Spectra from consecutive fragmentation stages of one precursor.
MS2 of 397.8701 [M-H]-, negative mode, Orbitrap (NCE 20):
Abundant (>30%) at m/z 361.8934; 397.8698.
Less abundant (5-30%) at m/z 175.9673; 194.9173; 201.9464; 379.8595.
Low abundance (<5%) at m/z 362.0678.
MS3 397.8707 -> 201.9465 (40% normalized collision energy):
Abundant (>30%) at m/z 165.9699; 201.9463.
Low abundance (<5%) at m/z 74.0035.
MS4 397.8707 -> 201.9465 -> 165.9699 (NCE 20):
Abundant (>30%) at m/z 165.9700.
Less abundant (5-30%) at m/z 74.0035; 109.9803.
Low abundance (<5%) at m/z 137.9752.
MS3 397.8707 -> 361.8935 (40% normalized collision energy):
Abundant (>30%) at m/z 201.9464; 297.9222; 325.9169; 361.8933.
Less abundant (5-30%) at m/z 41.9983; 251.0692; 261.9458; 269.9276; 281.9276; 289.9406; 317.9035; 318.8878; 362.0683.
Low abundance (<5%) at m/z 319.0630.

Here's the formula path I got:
C13H5Cl5NO3- -(C6H3Cl3O)-> C7H2Cl2NO2- -(ClH)-> C7HClNO2-
C13H5Cl5NO3- -(ClH)-> C13H4Cl4NO3-
Question: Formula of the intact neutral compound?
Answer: C13H6Cl5NO3
Question: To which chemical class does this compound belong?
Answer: Anilides
Question: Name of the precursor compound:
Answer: Oxyclozanide
Question: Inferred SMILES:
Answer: O=C(Nc1cc(Cl)cc(Cl)c1O)c1c(O)c(Cl)cc(Cl)c1Cl
